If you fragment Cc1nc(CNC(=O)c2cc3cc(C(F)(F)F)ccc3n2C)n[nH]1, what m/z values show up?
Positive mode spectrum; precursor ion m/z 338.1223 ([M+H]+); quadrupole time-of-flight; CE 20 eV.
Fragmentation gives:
strong (>30%): 226.048 338.123
medium (5-30%): 139.062 96.056 320.112
weak (<5%): 200.069
